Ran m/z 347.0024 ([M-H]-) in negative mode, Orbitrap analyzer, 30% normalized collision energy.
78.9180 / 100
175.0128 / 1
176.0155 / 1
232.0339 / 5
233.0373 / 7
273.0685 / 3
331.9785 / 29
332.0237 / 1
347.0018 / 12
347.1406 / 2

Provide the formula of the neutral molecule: C15H13BrN2O3. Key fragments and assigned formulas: 331.9785 C14H9BrN2O3-, 78.9180 Br-. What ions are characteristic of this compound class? 78.9180 = bromide. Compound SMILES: COc1cc(C=Nc2oc(C)c(C)c2C#N)cc(Br)c1O. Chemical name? 2-[(3-bromo-4-hydroxy-5-methoxybenzylidene)amino]-4,5-dimethyl-3-furonitrile.
